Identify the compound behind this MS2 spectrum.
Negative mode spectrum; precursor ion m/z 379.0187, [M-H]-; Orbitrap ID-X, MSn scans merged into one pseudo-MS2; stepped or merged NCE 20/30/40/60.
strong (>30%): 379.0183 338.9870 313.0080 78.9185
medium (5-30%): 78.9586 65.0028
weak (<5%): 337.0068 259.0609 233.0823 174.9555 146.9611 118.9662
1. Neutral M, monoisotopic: 380.0273
2. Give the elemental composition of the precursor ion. C18H12BrN4O-
3. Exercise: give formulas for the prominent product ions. 338.9870 C15H8BrN4O-; 313.0080 C14H10BrN4-; 78.9185 Br-
4. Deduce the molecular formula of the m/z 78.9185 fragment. Br-
5. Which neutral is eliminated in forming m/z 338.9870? C3H4
6. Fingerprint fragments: 78.9185 = bromide
7. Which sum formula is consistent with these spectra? C18H13BrN4O
8. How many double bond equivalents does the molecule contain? 14
9. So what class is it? Benzodiazines
10. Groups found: amide; aniline nitrogen; benzene ring; pyrimidine; aryl bromide; alkyne
11. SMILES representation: c1cc(Br)cc(Nc2ncnc3ccc(NC(=O)C#CC)cc23)c1
